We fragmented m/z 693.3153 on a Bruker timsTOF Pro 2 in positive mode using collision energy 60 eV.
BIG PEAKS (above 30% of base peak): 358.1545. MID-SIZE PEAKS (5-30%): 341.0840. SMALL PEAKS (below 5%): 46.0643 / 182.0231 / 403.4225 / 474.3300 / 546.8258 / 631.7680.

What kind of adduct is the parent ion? [2M+Na]+. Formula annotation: C20H21N3O2. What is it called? (2S)-1-acetyl-N-cyclopropyl-N-[(pyridin-2-yl)methyl]-2,3-dihydro-1H-indole-2-carboxamide. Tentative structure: c1cccc(CN(C(=O)C2Cc3ccccc3N2C(C)=O)C2CC2)n1.
